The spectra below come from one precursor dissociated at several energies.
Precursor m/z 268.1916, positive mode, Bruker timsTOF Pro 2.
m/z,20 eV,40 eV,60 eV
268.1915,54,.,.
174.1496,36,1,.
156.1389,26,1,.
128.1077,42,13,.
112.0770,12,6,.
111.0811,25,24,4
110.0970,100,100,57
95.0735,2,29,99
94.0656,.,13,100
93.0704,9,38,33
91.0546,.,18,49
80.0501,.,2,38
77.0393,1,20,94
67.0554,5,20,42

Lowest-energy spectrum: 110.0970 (C7H12N+) on top. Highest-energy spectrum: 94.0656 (C6H8N+) on top.
- Adduct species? [M+H]+
- Write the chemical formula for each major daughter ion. 174.1496 C9H20NO2+, 156.1389 C9H18NO+, 128.1077 C7H14NO+, 112.0770 C6H10NO+, 111.0811 C7H11O+, 110.0970 C7H12N+, 95.0735 C6H9N+, 94.0656 C6H8N+
- Candidate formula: C15H25NO3
- Any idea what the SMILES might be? CCOC1CC(CO)(NC(=O)C2CC=CC2)C1(C)C
